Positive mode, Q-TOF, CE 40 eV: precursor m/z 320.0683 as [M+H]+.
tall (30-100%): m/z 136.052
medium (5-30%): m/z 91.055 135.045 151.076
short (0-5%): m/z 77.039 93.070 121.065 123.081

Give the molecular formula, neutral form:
C12H12F3N3O2S
Propose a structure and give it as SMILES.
COc1cccc(CNc2nnc(C(F)(F)F)s2)c1OC
